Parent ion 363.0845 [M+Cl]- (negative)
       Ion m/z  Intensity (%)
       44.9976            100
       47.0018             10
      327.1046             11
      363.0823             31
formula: C14H15F3N4O2
instrument: Orbitrap ID-X
collision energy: 15% (normalized)
